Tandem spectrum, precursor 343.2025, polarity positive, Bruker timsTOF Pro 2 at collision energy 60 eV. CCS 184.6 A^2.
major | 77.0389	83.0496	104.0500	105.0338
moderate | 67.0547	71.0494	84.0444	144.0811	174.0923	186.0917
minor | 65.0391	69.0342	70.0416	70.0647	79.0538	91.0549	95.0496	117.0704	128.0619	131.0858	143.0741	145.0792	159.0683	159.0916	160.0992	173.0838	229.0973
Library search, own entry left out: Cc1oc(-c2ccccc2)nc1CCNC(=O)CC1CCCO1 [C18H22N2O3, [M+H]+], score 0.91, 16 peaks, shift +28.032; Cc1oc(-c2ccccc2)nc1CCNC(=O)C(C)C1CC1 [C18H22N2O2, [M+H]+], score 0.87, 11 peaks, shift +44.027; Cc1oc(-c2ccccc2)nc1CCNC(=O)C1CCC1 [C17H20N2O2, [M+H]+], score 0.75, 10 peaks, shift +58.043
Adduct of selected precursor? [M+H]+
Identify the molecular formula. C20H26N2O3
Annotate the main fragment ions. 186.0917 C12H12NO+; 105.0338 C7H5O+; 104.0500 C7H6N+; 83.0496 C5H7O+; 77.0389 C6H5+
Q: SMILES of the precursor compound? c1ccccc1-c1nc(CCNC(=O)CC2CC(OCC)C2)c(C)o1
